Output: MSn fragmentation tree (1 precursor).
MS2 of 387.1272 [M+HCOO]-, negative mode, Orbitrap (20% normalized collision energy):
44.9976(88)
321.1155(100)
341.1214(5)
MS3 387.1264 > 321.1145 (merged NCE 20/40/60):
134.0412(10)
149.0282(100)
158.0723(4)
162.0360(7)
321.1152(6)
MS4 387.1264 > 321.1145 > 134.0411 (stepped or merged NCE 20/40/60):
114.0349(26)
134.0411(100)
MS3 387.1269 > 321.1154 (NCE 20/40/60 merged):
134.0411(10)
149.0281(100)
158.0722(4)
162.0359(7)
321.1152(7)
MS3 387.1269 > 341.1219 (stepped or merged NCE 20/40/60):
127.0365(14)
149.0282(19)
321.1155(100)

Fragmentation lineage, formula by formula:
C19H17F2N4O3- -(CH3FO2)-> C18H14FN4O- -(C10H9N3O)-> C8H5FN-
C19H17F2N4O3- -(CH2O2)-> C18H15F2N4O-
{"formula": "C18H16F2N4O", "smiles": "Cn1cc(-c2cc(CNC(=O)Cc3ccc(F)cc3F)ccn2)cn1"}
